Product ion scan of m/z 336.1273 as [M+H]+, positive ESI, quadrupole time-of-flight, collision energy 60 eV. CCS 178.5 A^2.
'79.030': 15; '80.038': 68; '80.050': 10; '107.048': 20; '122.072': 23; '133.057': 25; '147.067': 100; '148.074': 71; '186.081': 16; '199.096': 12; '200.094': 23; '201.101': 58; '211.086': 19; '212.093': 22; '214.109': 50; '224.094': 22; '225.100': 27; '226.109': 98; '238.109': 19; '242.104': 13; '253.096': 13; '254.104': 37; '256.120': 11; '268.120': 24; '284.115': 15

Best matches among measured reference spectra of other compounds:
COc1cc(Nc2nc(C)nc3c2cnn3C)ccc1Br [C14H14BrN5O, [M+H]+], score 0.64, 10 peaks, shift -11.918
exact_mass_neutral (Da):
335.1194
Which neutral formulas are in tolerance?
C15H15F2N5O2 (+1.9 ppm), C14H17N5O5 (-8.8 ppm), C8H20F2N5O5P (+9.0 ppm); 60 CHNOPSFCl formulas within 10 ppm
What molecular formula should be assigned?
C15H15F2N5O2
Top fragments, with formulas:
284.115 C14H14N5O2+, 268.120 C14H14N5O+, 254.104 C13H12N5O+, 238.109 C13H12N5+, 226.109 C12H12N5+, 224.094 C12H10N5+, 147.067 C7H7N4+, 107.048 C7H7O+
What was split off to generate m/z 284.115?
CH2F2
Compound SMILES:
COc1cc(Nc2nc(C)nc3c2cnn3C)ccc1OC(F)F
Compound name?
N-[4-(difluoromethoxy)-3-methoxyphenyl]-1,6-dimethyl-1H-pyrazolo[3,4-d]pyrimidin-4-amine
